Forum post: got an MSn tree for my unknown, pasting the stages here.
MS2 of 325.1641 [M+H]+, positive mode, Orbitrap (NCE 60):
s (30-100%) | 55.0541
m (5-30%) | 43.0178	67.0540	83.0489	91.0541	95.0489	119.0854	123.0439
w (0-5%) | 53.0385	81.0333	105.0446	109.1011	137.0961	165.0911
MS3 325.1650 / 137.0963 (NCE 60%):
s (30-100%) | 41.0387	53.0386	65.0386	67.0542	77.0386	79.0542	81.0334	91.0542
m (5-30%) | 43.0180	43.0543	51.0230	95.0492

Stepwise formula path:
C17H25O6+, minus C8H12O5 gives C9H13O+
Which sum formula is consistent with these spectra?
C17H24O6
Q: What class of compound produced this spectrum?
Prenol lipids / Monoterpenoids
Which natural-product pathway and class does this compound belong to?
Terpenoids; Sesquiterpenoids; Germacrane sesquiterpenoids
Connectivity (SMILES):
CC=C(C)C(=O)OC1C=C(CO)C(=O)C(OC(C)=O)C1C(C)C
